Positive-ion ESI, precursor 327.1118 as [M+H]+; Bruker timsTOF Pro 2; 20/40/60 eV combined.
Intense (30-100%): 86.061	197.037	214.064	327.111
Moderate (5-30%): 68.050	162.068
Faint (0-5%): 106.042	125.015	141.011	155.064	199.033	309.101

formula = C15H19ClN2O4
smiles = O=C(NCCc1cc(Cl)c2c(c1)OCCO2)C1CC(O)CN1
name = N-[2-(8-chloro-2,3-dihydro-1,4-benzodioxin-6-yl)ethyl]-4-hydroxypyrrolidine-2-carboxamide
